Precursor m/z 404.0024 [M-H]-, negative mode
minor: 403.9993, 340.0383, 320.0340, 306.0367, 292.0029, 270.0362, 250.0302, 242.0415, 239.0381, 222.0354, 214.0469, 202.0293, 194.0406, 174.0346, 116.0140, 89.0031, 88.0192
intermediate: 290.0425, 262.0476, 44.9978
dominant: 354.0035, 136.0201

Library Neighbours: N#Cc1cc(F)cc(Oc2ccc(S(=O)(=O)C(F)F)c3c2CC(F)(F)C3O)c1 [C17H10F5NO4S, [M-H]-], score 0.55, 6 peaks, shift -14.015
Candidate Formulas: C16H8F5NO4S (+0.6 ppm), C10H14Cl2F5N3O2S (-1.8 ppm), C9H15Cl2FN7O2PS (-2.4 ppm); 111 CHNOPSFCl formulas within 5 ppm
Formula: C16H8F5NO4S
Smiles: N#Cc1cc(F)cc(Oc2ccc3c(c2C(F)F)C(O)C(F)(F)S3(=O)=O)c1
Name: HIF-2alpha-IN-1
Instrument: Orbitrap ID-X, MSn scans merged into one pseudo-MS2
Collision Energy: NCE 15/20/40/60 merged
